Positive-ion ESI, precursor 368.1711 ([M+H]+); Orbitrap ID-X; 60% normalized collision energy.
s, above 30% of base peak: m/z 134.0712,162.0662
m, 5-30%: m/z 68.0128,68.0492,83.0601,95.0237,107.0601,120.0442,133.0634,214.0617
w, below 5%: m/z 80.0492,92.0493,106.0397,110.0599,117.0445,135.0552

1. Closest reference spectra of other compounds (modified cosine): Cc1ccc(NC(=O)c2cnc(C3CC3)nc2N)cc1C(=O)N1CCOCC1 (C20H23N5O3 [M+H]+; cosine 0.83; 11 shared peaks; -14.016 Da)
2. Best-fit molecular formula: C19H21N5O3
3. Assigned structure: Nc1nc(C2CC2)ncc1C(=O)Nc1cccc(C(=O)N2CCOCC2)c1
